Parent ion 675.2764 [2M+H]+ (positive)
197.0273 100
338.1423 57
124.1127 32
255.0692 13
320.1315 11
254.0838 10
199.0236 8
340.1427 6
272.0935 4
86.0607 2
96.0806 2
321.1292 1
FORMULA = C17H23NO4S
FRAGMENTS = 338.1423 C17H24NO4S+; 320.1315 C17H22NO3S+; 272.0935 C12H18NO4S+; 255.0692 C12H15O4S+; 254.0838 C12H16NO3S+; 197.0273 C9H9O3S+; 124.1127 C8H14N+
GROUPS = amide, sulfone, benzene ring, morpholine
SMILES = CCS(=O)(=O)c1cccc(C(=O)N2CC(C)OC3(CCC3)C2)c1
NAME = 8-[3-(ethanesulfonyl)benzoyl]-6-methyl-5-oxa-8-azaspiro[3.5]nonane
INSTRUMENT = Bruker timsTOF Pro 2
COLLISION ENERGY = 60 eV
CCS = 248.5
